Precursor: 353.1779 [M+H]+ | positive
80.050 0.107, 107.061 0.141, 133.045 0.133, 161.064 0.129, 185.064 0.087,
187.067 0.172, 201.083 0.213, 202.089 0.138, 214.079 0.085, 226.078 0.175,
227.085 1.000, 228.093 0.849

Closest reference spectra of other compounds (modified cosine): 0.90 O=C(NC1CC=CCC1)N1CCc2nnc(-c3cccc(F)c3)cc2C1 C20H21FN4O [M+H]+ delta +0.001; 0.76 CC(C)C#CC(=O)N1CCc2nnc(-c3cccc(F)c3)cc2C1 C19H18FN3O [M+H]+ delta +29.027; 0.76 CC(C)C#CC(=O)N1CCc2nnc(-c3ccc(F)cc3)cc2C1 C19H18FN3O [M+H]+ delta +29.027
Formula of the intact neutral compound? C20H21FN4O
Give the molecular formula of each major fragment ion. 228.093 C13H11FN3+, 226.078 C13H9FN3+, 202.089 C12H11FN2+, 201.083 C12H10FN2+, 187.067 C11H8FN2+, 185.064 C12H8FN+, 107.061 C6H7N2+, 80.050 C5H6N+
Identify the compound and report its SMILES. Fc1ccc(-c2cc3c(nn2)CCN(C(=O)NC2CC=CCC2)C3)cc1
Instrument: Bruker timsTOF Pro 2
Which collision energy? 60 eV
Collision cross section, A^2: 192.0
